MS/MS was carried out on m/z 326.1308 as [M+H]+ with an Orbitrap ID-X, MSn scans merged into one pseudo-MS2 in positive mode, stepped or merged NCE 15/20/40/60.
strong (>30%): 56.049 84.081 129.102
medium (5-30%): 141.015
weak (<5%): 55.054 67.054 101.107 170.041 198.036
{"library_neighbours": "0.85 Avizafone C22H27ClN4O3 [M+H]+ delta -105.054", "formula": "C15H17F2N3O3", "fragments": "141.015 C7H3F2O+, 129.102 C6H13N2O+, 84.081 C5H10N+, 67.054 C5H7+, 56.049 C3H6N+, 55.054 C4H7+", "smiles": "C1(=O)NCCCCC1NC(=O)CNC(=O)c1ccc(F)c(F)c1"}
